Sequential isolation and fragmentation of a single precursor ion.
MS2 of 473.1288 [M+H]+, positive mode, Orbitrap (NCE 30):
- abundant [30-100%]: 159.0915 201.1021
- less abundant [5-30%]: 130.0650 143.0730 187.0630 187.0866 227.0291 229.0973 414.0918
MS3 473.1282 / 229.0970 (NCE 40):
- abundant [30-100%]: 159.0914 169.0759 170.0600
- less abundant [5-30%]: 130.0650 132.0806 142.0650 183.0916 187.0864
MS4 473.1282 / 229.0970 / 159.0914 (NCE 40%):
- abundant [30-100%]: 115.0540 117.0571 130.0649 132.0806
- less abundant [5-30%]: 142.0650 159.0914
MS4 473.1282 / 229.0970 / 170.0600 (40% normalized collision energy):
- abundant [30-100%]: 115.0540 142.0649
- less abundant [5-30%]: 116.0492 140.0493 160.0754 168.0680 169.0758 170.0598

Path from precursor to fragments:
C22H19F6N2O3+, minus C9H6F6O gives C13H13N2O2+, minus C3H2O2 gives C10H11N2+
C22H19F6N2O3+, minus C9H6F6O gives C13H13N2O2+, minus C2H5NO gives C11H8NO+
Molecular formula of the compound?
C22H18F6N2O3
Class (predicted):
Organic acids and derivatives > Carboxylic acids and derivatives > Amino acids, peptides, and analogues
Inferred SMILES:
CC(=O)NC(Cc1c[nH]c2ccccc12)C(=O)OCc1cc(C(F)(F)F)cc(C(F)(F)F)c1
